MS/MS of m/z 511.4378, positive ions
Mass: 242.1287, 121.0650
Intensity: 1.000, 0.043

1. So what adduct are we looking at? [M]+
2. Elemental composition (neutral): C32H55N4O+
3. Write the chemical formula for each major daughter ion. 242.1287 C14H16N3O+, 121.0650 C8H9O+
4. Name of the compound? thonzonium
5. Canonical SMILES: CCCCCCCCCCCCCCCC[N+](C)(C)CCN(Cc1ccc(OC)cc1)c1ncccn1
6. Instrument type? Orbitrap ID-X
7. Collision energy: NCE 20
